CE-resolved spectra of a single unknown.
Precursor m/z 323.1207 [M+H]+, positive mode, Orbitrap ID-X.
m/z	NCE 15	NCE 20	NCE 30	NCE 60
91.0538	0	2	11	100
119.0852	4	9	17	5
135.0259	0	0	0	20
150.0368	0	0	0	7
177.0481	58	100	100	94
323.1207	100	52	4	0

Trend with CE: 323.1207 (C19H19N2OS+) dominant early, 91.0538 (C7H7+) dominant late.
What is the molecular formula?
C19H18N2OS
SMILES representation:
CCC(C(=O)Nc1nc(-c2ccccc2)cs1)c1ccccc1
Compound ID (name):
2-phenyl-N-(4-phenyl-1,3-thiazol-2-yl)butanamide
